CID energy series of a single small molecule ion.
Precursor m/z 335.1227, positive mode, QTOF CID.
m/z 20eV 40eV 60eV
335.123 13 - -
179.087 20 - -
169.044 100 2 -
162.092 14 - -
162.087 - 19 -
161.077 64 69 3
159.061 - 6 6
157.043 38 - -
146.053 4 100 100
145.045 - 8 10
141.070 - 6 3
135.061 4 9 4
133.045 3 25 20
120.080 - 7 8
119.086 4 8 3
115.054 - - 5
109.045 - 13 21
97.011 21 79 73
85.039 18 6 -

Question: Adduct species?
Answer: [M+H]+
Question: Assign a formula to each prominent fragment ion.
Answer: 179.087 C11H12FO+; 161.077 C11H10F+; 157.043 C6H9N2OS+; 146.053 C10H7F+; 133.045 C9H6F+; 109.045 C7H6F+; 97.011 C5H5S+; 85.039 C3H5N2O+
Question: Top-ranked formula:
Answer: C17H19FN2O2S
Question: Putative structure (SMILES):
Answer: c1cscc1CNC(=O)NCC1CCOC1c1ccc(F)cc1
